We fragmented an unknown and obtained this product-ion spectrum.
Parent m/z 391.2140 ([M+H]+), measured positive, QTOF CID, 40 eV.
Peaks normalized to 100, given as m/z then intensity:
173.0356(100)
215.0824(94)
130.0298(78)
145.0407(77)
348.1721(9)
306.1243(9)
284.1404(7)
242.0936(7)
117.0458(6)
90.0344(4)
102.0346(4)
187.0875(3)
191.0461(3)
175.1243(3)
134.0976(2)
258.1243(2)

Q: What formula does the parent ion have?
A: C23H27N4O2+
Q: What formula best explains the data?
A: C23H26N4O2
Q: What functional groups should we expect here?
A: amide, aniline nitrogen, benzene ring, piperazine
Q: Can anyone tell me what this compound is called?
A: 4-[4-(2-methylphenyl)piperazine-1-carbonyl]-2-(propan-2-yl)-1,2-dihydrophthalazin-1-one
Q: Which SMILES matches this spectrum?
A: Cc1ccccc1N1CCN(C(=O)c2nn(C(C)C)c(=O)c3ccccc23)CC1
